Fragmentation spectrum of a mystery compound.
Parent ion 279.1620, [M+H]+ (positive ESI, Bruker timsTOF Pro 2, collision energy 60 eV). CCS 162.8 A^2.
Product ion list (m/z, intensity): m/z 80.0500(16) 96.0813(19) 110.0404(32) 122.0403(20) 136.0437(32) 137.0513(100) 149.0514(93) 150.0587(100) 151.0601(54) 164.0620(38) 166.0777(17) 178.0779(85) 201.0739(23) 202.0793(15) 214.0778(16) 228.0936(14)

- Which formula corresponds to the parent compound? C14H19FN4O
- SMILES: C1CN(c2nc3ccc(F)cc3n2C)CCC1(O)CN
- Give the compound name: 4-(aminomethyl)-1-(6-fluoro-1-methyl-1H-1,3-benzodiazol-2-yl)piperidin-4-ol
